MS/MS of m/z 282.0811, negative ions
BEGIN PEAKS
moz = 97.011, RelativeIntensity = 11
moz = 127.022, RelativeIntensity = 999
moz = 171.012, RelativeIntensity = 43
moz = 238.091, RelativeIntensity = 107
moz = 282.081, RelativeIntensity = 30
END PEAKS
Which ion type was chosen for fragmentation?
[M-H]-
Neutral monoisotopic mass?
283.0878
Anyone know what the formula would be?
C13H17NO4S
Main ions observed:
238.091 C12H16NO2S-, 127.022 C6H7OS-
Which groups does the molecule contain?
carboxylic acid, amide, methoxy, piperidine, thiophene
Structure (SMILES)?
COCc1ccsc1C(=O)N1CCCC(C(=O)O)C1
Instrument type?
Orbitrap ID-X
Collision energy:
NCE 30%
